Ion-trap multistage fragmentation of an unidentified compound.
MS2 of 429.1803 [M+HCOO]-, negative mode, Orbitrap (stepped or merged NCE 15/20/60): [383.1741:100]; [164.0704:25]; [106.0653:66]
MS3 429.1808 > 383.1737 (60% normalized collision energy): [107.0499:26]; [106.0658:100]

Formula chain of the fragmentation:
C26H25N2O4- -(CH2O2)-> C25H23N2O2-
formula: C25H24N2O2
smiles: Cc1ccc(OCC(=O)NCC(c2ccccc2)c2c[nH]c3ccccc23)cc1
